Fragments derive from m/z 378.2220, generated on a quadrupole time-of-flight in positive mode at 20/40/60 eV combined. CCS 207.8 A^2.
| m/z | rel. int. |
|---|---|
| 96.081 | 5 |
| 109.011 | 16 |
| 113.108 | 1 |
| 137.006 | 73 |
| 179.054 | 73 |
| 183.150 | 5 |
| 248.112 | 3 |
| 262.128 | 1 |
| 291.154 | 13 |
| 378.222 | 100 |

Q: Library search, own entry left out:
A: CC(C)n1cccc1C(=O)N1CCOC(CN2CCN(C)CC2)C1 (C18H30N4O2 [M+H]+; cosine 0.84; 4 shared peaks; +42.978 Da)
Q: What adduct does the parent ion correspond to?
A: [M+H]+
Q: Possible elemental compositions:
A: C20H28F5N (+1.4 ppm), C20H31N3O2S (+2.7 ppm), C15H29F2N7S (-6.9 ppm), C17H27N7O3 (-7.5 ppm); 42 CHNOPSFCl formulas within 10 ppm
Q: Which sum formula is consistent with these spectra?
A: C20H31N3O2S
Q: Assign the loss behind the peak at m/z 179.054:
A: C10H21N3O
Q: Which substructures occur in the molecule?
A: amide; tertiary amine; thioether; benzene ring; piperidine
Q: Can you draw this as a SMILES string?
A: CCCNC(=O)CN1CCC(NC(=O)c2ccc(SC(C)C)cc2)CC1
